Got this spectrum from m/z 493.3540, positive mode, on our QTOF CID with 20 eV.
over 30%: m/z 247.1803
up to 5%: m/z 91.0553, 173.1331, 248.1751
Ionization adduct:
[2M+H]+
Neutral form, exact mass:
246.1732
Candidate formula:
C15H22N2O
Fragment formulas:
247.1803 C15H23N2O+; 173.1331 C13H17+
Substance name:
2-amino-1-[2-(2,3-dimethylphenyl)piperidin-1-yl]ethan-1-one
Canonical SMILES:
Cc1cccc(C2CCCCN2C(=O)CN)c1C
